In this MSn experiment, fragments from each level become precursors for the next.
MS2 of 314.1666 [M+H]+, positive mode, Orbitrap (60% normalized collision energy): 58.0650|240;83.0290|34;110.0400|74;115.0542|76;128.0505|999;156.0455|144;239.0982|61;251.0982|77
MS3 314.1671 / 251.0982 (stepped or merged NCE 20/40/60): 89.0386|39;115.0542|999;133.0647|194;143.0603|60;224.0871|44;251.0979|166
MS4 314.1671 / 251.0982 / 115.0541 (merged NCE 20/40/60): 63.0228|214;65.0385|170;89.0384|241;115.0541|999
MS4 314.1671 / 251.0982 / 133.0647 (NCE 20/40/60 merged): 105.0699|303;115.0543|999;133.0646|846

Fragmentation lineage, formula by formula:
C18H21FN3O+, minus C2H9NO gives C16H12FN2+, minus C7H5FN2 gives C9H7+
Give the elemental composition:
C18H20FN3O
Which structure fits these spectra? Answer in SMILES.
c1cc(F)c(C)nc1C(=O)Nc1cccc2c1CCN(CC)C2
